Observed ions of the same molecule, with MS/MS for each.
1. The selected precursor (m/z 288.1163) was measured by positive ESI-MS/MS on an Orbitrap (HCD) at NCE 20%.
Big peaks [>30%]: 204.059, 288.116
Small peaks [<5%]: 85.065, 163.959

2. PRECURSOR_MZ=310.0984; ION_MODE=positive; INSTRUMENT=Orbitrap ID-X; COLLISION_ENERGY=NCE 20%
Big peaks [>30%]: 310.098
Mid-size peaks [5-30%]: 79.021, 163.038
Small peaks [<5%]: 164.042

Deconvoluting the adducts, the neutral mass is 287.1090 from 288.1163 as [M+H]+, 287.1092 from 310.0984 as [M+Na]+.
Elemental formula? C15H17N3OS
Resolved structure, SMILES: Cc1cc(SCC2CCCO2)nc(-c2ccccn2)n1
